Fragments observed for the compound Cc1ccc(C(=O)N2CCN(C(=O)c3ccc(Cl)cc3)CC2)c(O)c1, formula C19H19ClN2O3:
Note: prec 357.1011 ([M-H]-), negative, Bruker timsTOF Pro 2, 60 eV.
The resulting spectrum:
176.073 [12]
149.063 [6]
132.045 [6]
111.001 [16]
107.051 [100]
106.043 [8]
92.027 [5]
